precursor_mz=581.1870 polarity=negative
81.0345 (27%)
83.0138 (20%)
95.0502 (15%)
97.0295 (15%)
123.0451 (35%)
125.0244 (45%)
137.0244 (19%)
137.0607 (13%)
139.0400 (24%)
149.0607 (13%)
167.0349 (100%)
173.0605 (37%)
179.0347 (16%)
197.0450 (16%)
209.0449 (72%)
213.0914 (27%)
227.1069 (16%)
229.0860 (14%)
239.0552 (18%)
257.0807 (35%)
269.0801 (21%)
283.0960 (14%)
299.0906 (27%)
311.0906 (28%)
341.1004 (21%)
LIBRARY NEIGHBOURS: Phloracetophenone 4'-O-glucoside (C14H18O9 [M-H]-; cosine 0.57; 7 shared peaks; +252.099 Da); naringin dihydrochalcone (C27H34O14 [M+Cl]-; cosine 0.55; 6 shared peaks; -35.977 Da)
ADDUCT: [M-H]-
CANDIDATE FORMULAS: C27H34O14 (-1.0 ppm), C16H36ClN8O11P (+2.2 ppm), C34H37Cl2FOS (+2.8 ppm); 353 CHNOPSFCl formulas within 5 ppm
FORMULA: C27H34O14
RDBE: 11
SMILES: O=C(CCc1ccccc1)c1c(O)c(C2OC(CO)C(O)C(O)C2O)c(O)c(C2OC(CO)C(O)C(O)C2O)c1O
INSTRUMENT: Orbitrap ID-X
COLLISION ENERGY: NCE 60
